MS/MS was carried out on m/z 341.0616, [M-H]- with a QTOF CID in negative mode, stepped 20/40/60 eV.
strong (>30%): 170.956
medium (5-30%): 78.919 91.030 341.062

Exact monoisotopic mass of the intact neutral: 342.0691. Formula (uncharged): C13H19BrN4O2. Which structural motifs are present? tertiary amine, urea, pyridine, morpholine, aryl bromide. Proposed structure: CC(CN1CCOCC1)NC(=O)Nc1ccncc1Br.
